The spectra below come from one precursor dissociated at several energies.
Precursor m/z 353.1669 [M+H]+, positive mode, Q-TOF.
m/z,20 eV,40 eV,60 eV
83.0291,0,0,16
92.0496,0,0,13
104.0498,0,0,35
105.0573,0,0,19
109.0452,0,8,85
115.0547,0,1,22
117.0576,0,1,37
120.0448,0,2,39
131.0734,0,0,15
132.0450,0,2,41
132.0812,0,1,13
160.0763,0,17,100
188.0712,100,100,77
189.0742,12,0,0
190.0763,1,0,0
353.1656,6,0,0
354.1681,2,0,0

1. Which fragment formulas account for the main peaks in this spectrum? 188.0712 C11H10NO2+; 132.0812 C9H10N+; 132.0450 C8H6NO+; 131.0734 C9H9N+; 120.0448 C7H6NO+; 117.0576 C8H7N+; 115.0547 C9H7+; 109.0452 C7H6F+
2. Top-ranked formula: C21H21FN2O2
3. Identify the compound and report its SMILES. O=C1CCCN1c1ccc(C(=O)N(Cc2ccccc2F)C2CC2)cc1
